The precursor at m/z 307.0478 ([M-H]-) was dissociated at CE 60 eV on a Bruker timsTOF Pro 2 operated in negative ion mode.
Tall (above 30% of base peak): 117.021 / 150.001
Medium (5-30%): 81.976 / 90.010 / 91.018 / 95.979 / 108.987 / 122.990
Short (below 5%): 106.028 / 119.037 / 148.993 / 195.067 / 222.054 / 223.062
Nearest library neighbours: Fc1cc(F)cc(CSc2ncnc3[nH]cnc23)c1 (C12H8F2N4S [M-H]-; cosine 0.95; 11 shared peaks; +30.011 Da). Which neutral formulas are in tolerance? C8H13F4N2O4P (+0.6 ppm), C10H17ClF3O3P (-1.7 ppm), C13H10F2N4OS (+2.4 ppm), C14H19Cl2FS (-5.8 ppm), C15H8F4N2O (-7.1 ppm); 71 CHNOPSFCl formulas within 10 ppm. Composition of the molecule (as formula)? C13H10F2N4OS. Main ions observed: 148.993 C5HN4S-, 117.021 C5HN4-, 91.018 C6H3O-. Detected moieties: thioether; benzene ring; imidazole; pyrimidine. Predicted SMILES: c1cc(OC(F)F)ccc1CSc1ncnc2[nH]cnc12.
